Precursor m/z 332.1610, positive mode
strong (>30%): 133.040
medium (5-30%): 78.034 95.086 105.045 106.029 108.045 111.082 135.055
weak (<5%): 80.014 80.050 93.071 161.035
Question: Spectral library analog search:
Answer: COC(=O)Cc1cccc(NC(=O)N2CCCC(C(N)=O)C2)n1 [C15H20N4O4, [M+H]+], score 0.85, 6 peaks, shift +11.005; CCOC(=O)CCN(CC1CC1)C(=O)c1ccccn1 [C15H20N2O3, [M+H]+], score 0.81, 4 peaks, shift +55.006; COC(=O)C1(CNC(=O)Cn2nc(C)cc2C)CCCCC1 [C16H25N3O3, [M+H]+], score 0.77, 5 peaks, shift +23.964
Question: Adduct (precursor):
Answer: [M+H]+
Question: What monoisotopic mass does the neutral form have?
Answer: 331.1532
Question: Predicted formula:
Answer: C17H21N3O4
Question: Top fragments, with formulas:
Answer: 135.055 C7H7N2O+, 133.040 C7H5N2O+, 108.045 C6H6NO+, 105.045 C6H5N2+, 95.086 C7H11+
Question: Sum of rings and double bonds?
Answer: 9
Question: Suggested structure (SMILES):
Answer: CCC1CC(CC(=O)Nc2ccc3oc(C(N)=O)nc3c2)CCO1
Question: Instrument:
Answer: Bruker timsTOF Pro 2
Question: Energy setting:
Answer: 60 eV
Question: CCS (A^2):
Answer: 188.1
